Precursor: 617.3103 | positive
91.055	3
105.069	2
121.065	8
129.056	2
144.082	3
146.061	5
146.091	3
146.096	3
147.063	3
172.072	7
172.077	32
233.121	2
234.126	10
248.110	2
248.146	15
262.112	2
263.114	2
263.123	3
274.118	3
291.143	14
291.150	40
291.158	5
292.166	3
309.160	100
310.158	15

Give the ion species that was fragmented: [2M+H]+
Neutral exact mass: 308.1525
Give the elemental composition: C19H20N2O2
Formula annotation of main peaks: 309.160 C19H21N2O2+, 291.150 C19H19N2O+, 172.077 C11H10NO+, 146.061 C9H8NO+, 121.065 C8H9O+
What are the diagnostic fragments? 91.055 = benzyl/tropylium
Putative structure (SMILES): CCn1cc(C(=O)NCc2cccc(CO)c2)c2ccccc21
Which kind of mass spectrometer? Bruker timsTOF Pro 2
Which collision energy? stepped 20/40/60 eV
Collision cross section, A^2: 238.9
